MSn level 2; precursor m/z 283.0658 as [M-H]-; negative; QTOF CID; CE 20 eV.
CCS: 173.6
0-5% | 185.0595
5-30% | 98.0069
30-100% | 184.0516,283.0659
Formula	C14H12N4OS
Fragments	184.0516 C10H6N3O-; 98.0069 C4H4NS-
Smiles	Cc1nc(C(=O)Nc2cccc(-c3ncc[nH]3)c2)cs1
